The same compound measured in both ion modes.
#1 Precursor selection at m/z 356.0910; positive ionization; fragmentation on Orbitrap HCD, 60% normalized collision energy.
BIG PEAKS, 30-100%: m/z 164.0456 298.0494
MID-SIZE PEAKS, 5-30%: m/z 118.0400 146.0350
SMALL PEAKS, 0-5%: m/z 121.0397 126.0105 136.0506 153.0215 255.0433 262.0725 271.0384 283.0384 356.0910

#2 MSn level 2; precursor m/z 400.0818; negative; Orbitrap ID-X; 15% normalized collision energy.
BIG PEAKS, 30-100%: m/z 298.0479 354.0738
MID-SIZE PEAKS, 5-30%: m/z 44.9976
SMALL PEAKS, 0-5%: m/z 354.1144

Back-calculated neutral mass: 355.0837 from 356.0910 as [M+H]+; 355.0836 from 400.0818 as [M+HCOO]-.
formula: C17H14ClN5O2
fragments: from the [M+H]+ precursor, 298.0494 C14H9ClN5O+
name: 2-(4-chlorophenyl)-7-(3-hydroxypropyl)pyrido[3,4-e][1,2,4]triazolo[1,5-a]pyrimidin-6(7H)-one
smiles: O=c1c2cnc3nc(-c4ccc(Cl)cc4)nn3c2ccn1CCCO
